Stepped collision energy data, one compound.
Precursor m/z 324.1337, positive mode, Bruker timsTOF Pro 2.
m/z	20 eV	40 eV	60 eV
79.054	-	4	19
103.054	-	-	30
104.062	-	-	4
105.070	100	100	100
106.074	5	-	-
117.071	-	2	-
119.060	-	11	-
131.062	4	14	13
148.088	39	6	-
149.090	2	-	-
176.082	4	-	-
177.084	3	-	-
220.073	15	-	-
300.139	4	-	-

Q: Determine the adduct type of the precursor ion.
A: [M+H]+
Q: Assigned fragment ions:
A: 220.073 C10H10N3O3+, 131.062 C8H7N2+, 119.060 C7H7N2+, 105.070 C8H9+, 103.054 C8H7+, 79.054 C6H7+
Q: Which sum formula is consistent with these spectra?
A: C18H17N3O3
Q: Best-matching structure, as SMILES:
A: CC(NC(=O)Cn1c(-c2ccccc2)noc1=O)c1ccccc1
